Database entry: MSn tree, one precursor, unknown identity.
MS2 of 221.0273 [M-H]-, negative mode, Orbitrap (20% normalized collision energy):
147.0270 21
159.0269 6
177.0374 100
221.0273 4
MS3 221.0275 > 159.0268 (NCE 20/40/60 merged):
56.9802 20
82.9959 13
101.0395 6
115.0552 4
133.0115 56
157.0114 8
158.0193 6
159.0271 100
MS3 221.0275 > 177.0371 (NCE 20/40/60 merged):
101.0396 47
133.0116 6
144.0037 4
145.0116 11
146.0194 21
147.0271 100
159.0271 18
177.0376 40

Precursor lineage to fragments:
C11H9O3S- -(CH2O3)-> C10H7S-
C11H9O3S- -(CO2)-> C10H9OS-
Elemental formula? C11H10O3S. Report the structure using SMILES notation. COCc1c(C(=O)O)sc2ccccc12.
